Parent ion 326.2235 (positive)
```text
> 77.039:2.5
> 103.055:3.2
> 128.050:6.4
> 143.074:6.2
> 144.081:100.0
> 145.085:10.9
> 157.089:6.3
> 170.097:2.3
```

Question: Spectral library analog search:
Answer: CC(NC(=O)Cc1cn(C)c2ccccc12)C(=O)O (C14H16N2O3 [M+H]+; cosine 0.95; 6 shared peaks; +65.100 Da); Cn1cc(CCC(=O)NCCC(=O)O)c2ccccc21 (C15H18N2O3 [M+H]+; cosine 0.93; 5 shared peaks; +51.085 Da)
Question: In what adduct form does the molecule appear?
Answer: [M+H]+
Question: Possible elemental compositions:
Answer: C20H27N3O (+2.5 ppm), C19H32ClNO (-3.1 ppm), C15H27F4N3 (+6.5 ppm), C13H32N3O4P (+9.8 ppm); 16 CHNOPSFCl formulas within 10 ppm
Question: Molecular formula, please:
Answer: C20H27N3O
Question: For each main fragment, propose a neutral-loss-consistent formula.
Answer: 157.089 C11H11N+; 144.081 C10H10N+; 128.050 C9H6N+
Question: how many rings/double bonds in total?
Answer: 9
Question: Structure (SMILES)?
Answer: Cc1cc(CN2CCN(C(=O)C(C)(C)C)CC2)c2ccccc2n1
Question: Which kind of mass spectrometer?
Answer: Bruker timsTOF Pro 2
Question: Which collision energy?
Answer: 60 eV
Question: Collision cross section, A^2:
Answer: 189.4
